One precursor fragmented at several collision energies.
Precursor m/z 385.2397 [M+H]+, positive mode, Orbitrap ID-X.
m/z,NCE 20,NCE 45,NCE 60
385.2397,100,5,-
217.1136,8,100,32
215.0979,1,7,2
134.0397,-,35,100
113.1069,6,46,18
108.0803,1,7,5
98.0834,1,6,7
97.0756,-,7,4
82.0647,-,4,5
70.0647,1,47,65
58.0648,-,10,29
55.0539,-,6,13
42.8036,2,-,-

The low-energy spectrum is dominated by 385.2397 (C22H30FN4O+), the high-energy spectrum by 134.0397 (C8H5FN+).
FRAGMENTS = 217.1136 C13H14FN2+; 134.0397 C8H5FN+; 113.1069 C6H13N2+; 70.0647 C4H8N+; 58.0648 C3H8N+; 55.0539 C4H7+
FORMULA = C22H29FN4O
SMILES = CN1CCN(CC#CCOC2CCN(Cc3ccc(C#N)cc3F)CC2)CC1
